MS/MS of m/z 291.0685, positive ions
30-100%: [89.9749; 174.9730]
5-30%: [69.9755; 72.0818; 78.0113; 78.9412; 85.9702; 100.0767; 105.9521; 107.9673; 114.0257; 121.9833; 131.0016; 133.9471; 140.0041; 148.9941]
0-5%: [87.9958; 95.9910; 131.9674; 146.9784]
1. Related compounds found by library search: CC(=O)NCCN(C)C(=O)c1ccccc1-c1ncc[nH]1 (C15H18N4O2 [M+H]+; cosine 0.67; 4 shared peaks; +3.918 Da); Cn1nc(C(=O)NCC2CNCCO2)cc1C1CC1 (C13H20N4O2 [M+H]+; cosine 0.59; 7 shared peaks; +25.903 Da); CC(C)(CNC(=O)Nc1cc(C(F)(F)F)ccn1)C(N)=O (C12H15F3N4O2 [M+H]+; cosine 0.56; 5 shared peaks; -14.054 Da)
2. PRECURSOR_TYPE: [M+H]+
3. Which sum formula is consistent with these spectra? C10H15ClN4O2S
4. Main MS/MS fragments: 174.9730 C5H4ClN2OS+, 148.9941 C4H6ClN2S+, 72.0818 C4H10N+
5. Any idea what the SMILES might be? Cc1nsc(NC(=O)NCC(C)(C)C(N)=O)c1Cl
6. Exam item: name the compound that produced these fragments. 3-{[(4-chloro-3-methyl-1,2-thiazol-5-yl)carbamoyl]amino}-2,2-dimethylpropanamide
7. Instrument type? Bruker timsTOF Pro 2
8. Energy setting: 60 eV
9. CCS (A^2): 163.0
